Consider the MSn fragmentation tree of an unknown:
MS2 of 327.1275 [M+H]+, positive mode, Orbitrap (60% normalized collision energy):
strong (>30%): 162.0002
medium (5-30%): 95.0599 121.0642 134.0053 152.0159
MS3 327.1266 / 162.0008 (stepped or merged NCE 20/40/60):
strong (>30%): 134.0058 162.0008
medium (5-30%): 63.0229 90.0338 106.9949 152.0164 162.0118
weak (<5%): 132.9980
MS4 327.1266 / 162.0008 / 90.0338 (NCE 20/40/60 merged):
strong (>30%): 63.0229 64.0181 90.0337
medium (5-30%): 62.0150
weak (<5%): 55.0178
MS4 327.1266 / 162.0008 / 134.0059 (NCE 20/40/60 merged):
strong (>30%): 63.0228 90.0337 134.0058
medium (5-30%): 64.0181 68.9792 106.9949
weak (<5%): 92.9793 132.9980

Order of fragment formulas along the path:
C17H19N4OS+, minus C9H15N3 gives C8H4NOS+, minus C2OS gives C6H4N+
C17H19N4OS+, minus C9H15N3 gives C8H4NOS+, minus CO gives C7H4NS+
Formula: C17H18N4OS
Smiles: Cn1cc(C2CCCN(C(=O)c3ccc4ncsc4c3)C2)cn1
